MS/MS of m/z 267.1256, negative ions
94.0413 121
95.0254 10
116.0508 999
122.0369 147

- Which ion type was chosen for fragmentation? [M-H]-
- What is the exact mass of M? 268.1324
- Which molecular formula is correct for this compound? C15H16N4O
- Key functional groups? amide, benzene ring, pyrrolidine
- Elucidated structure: C12CCC(c3ccccc31)N2C(=O)CCc1nnc[nH]1
- Instrument: Bruker timsTOF Pro 2
- Energy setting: 40 eV
- CCS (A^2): 164.9
